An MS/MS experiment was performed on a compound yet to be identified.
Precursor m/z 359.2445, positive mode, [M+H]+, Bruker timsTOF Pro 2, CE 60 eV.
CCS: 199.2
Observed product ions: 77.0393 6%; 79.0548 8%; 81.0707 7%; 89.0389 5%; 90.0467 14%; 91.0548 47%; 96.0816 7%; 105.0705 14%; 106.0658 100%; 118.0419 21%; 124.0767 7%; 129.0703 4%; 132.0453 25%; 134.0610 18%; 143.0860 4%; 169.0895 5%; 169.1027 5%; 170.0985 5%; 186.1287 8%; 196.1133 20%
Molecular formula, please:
C20H30N4O2
Q: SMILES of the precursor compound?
C1CN(Cc2ccc(C(=O)NC3CCCCC3C(N)=O)cc2)CCN1C
